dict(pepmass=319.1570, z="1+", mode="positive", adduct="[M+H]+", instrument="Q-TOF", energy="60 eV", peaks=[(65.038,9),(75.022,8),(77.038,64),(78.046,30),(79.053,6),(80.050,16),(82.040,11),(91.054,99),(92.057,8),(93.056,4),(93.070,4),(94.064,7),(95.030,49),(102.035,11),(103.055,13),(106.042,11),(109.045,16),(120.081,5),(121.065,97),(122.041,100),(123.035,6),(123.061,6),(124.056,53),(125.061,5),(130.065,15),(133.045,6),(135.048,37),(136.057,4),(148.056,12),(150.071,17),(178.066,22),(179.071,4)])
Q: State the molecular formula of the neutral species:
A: C16H19FN4O2
Q: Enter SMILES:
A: CC(O)CCc1cn(C2CCN(c3ccccc3F)C2=O)nn1
Q: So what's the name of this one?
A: 1-(2-fluorophenyl)-3-[4-(3-hydroxybutyl)-1H-1,2,3-triazol-1-yl]pyrrolidin-2-one
